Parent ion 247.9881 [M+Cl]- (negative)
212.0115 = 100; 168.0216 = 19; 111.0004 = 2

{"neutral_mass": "213.0193", "formula": "C9H8ClNO3", "precursor_ion": "C9H8Cl2NO3-", "fragments": "212.0115 C9H7ClNO3-, 168.0216 C8H7ClNO-", "neutral_losses": "ClH (hydrogen chloride) to 212.0115", "groups": "carboxylic acid, amide, benzene ring, aryl chloride", "smiles": "O=C(O)CNC(=O)c1ccc(Cl)cc1", "instrument": "Orbitrap ID-X", "collision_energy": "merged NCE 15/20/60"}
